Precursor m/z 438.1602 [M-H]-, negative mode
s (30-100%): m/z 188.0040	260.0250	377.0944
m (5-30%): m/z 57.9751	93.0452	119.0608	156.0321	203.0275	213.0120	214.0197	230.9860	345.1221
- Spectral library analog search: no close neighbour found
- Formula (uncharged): C22H25N5O3S
- Top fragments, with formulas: 203.0275 C10H7N2OS-, 93.0452 C5H5N2-, 57.9751 CNS-
- Can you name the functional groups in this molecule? ester, methoxy, benzene ring, pyridine, indole, piperazine
- In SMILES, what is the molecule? c12ccc(OC)cc1c(NC(=S)N1CCN(c3ccccn3)CC1)c(C(=O)OCC)[nH]2
- Name: ETHYL 5-METHOXY-3-{[4-(PYRIDIN-2-YL)PIPERAZINE-1-CARBOTHIOYL]AMINO}-1H-INDOLE-2-CARBOXYLATE
- Instrument: Orbitrap ID-X
- Energy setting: 60% (normalized)
